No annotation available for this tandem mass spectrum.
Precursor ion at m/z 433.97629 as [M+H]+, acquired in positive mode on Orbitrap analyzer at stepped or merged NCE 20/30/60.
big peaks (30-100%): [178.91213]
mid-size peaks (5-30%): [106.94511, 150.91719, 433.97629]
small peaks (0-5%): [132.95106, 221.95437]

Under [M+H]+, neutral M equals 433.97629 - 1.0073 = 432.9690 Da.
Mass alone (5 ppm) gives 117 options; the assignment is C16H11Cl2F2N3OS2, error +0.3 ppm, RDBE 11.
Taking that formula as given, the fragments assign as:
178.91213 C5HCl2OS+, loss of C11H11F2N3S
150.91719 C4HCl2S+, loss of C12H11F2N3OS
Correct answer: O=C(c1cc(Cl)sc1Cl)N1CCN(c2nc3c(F)cc(F)cc3s2)CC1 with formula C16H11Cl2F2N3OS2
